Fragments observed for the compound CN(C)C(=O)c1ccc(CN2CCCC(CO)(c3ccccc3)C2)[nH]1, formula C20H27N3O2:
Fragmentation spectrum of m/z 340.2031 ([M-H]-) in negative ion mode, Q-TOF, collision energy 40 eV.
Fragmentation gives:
131.086 19
137.071 6
149.072 13
150.080 29
151.087 19
162.067 2
164.082 3
166.099 69
178.099 5
192.114 3
310.194 100
CCS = 187.0
